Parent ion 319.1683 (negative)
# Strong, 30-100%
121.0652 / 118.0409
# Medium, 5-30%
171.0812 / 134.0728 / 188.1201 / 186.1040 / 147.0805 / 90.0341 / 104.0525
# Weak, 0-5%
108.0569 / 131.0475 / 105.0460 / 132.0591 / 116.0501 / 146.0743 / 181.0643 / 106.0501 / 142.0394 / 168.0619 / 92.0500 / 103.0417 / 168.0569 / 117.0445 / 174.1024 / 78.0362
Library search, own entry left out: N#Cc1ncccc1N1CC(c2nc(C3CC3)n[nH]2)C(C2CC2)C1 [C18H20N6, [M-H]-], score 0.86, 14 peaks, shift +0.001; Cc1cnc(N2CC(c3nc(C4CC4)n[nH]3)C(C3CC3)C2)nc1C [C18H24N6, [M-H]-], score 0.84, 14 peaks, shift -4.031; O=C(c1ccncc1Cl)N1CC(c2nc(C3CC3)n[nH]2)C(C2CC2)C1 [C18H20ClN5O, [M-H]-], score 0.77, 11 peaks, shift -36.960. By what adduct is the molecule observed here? [M-H]-. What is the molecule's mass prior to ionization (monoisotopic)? 320.1749. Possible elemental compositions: C18H20N6 (+2.0 ppm), C17H30ClFS (+4.7 ppm), C13H26FN4O2P (-6.8 ppm), C19H25FO3 (-10.0 ppm); 28 CHNOPSFCl formulas within 10 ppm. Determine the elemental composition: C18H20N6. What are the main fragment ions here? 188.1201 C11H14N3-, 186.1040 C11H12N3-, 171.0812 C10H9N3-, 147.0805 C8H9N3-, 134.0728 C7H8N3-, 121.0652 C6H7N3-, 118.0409 C6H4N3-, 90.0341 C6H4N-. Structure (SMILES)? N#Cc1ccncc1N1CC(c2nc(C3CC3)n[nH]2)C(C2CC2)C1. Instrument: Bruker timsTOF Pro 2. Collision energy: 60 eV. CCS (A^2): 184.7.
